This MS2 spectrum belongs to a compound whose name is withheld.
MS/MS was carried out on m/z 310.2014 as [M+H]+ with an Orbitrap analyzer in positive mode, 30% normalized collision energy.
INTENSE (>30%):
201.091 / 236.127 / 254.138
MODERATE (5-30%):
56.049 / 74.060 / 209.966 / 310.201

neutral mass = 309.1940
formula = C17H27NO4
rdbe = 5
groups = alcohol, secondary amine, benzene ring
name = nadolol
smiles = c1ccc(OCC(O)CNC(C)(C)C)c2c1CC(O)C(O)C2
